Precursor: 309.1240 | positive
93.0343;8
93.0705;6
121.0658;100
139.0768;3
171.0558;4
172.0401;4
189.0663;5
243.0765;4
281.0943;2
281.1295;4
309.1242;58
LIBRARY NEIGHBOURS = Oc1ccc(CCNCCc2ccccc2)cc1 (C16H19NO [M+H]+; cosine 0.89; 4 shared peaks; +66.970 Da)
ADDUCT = [M+H-H2O]+
CANDIDATE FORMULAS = C18H18N2O4 (+1.9 ppm), C14H25F2O2PS (-2.5 ppm), C12H19N6O3P (+5.1 ppm), C18H19ClN4 (-7.8 ppm); 55 CHNOPSFCl formulas within 10 ppm
FORMULA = C18H18N2O4
FRAGMENTS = 281.1295 C17H17N2O2+; 243.0765 C13H11N2O3+; 189.0663 C10H9N2O2+; 172.0401 C10H6NO2+; 171.0558 C10H7N2O+; 121.0658 C8H9O+; 93.0705 C7H9+; 93.0343 C6H5O+
SMILES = O=C(NC1C2CCC(C2)C1C(=O)O)c1coc(-c2ccccc2)n1
INSTRUMENT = Bruker timsTOF Pro 2
COLLISION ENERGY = 20 eV
CCS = 172.9
